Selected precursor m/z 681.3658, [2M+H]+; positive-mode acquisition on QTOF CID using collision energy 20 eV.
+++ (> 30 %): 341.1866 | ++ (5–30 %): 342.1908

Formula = C20H24N2O3
